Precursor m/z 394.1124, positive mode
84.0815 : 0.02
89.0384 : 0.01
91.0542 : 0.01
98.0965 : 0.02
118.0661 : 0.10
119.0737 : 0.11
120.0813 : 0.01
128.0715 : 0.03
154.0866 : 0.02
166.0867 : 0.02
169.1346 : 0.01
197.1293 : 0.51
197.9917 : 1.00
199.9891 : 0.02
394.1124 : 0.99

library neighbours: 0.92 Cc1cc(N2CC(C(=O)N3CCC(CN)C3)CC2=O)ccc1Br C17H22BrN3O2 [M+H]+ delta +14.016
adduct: [M+H]+
neutral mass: 393.1052
formula: C18H24BrN3O2
rdbe: 8
smiles: CNCC1CCN(C(=O)C2CC(=O)N(c3ccc(Br)c(C)c3)C2)C1
instrument: Bruker timsTOF Pro 2
collision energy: stepped 20/40/60 eV
ccs: 183.1
